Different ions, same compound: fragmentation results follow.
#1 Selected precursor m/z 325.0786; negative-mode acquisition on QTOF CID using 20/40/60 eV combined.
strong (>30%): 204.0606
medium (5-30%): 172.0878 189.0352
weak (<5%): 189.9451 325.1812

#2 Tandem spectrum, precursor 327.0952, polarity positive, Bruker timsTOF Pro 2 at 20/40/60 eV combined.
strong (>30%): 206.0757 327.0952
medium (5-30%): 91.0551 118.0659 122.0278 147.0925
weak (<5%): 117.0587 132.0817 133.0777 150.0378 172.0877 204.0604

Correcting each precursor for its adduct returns 326.0859 from 325.0786 as [M-H]-, 326.0879 from 327.0952 as [M+H]+.
What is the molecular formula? C13H18N4O2S2
Label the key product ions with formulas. from the [M+H]+ precursor, 206.0757 C10H12N3S+, 172.0877 C10H10N3+, 122.0278 C3H8NO2S+, 91.0551 C7H7+
In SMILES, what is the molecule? S(CCNS(C)(=O)=O)c1nnc(-c2ccc(C)cc2)n1C
